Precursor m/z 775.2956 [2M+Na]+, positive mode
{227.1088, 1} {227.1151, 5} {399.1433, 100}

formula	C21H20N4O3
fragments	399.1433 C21H20N4NaO3+; 227.1151 C12H16N2NaO+
name	4-oxo-N-({3-[(2-oxopyrrolidin-1-yl)methyl]phenyl}methyl)-1,4-dihydrocinnoline-3-carboxamide
smiles	O=C(NCc1cccc(CN2CCCC2=O)c1)c1n[nH]c2ccccc2c1=O
instrument	Bruker timsTOF Pro 2
collision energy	20/40/60 eV combined
ccs	260.2
